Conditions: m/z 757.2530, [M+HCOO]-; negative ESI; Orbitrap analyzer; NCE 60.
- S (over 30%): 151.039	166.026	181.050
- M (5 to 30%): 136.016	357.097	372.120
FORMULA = C33H44O17
SMILES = COc1cc(C2OCC3C(c4cc(OC)c(OC5OC(CO)C(O)C(O)C5O)c(OC)c4)OCC23)ccc1OC1OC(CO)C(O)C(O)C1O
NAME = (+)-Medioresinol Di-O-
